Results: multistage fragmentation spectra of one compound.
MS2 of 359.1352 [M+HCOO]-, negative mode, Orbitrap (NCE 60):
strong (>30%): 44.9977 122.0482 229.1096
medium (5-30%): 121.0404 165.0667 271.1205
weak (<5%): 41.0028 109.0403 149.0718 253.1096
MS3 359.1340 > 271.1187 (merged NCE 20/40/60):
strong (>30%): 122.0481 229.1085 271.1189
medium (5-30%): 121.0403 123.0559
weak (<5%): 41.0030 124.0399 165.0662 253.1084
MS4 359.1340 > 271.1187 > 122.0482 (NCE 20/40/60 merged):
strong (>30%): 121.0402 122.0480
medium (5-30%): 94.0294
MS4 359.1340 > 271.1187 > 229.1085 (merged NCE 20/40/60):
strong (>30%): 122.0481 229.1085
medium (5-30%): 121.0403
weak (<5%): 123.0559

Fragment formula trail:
C17H19N4O5- -(C3H4O3)-> C14H15N4O2- -(C8H9N2O)-> C6H6N2O-
C17H19N4O5- -(C3H4O3)-> C14H15N4O2- -(C2H2O)-> C12H13N4O-
From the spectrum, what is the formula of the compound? C16H18N4O3. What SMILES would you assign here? CC(=O)Nc1ccc(Oc2ccc(NC(C)=O)c(N)c2)cc1N.
